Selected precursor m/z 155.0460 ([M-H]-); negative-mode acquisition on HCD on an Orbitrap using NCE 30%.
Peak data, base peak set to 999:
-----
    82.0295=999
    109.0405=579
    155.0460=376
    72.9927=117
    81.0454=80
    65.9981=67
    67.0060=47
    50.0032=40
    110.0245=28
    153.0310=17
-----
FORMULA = C6H8N2O3
FRAGMENTS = 109.0405 C5H5N2O-, 82.0295 C4H4NO-, 72.9927 C2HO3-
NEUTRAL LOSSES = CH2O2 (formic acid (or H2O + CO)) to 109.0405
SMILES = Cn1cc(C(O)C(=O)O)cn1
NAME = 2-hydroxy-2-(1-methyl-1H-pyrazol-4-yl)acetic acid
